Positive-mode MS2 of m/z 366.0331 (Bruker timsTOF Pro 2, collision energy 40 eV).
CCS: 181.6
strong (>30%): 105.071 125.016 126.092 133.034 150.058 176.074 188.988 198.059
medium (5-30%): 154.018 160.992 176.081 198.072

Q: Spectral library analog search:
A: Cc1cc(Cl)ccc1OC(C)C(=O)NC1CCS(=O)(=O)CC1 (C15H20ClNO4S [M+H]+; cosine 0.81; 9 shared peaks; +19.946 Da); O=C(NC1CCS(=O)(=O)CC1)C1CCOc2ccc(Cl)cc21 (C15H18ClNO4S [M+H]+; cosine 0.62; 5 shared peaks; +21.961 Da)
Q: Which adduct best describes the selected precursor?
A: [M+H]+
Q: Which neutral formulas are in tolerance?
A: C14H17Cl2NO4S (+0.8 ppm), C14H7N9S2 (-2.1 ppm), C16H7F4N3OS (+3.4 ppm); 143 CHNOPSFCl formulas within 10 ppm
Q: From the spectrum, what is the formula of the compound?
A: C14H17Cl2NO4S
Q: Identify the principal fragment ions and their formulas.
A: 188.988 C8H7Cl2O+; 176.074 C7H14NO2S+; 160.992 C7H7Cl2+; 150.058 C5H12NO2S+; 133.034 C5H9O2S+; 126.092 C7H12NO+; 125.016 C7H6Cl+
Q: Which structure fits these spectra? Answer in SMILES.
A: C1(NC(=O)C(C)Oc2ccc(Cl)cc2Cl)CCS(=O)(=O)CC1
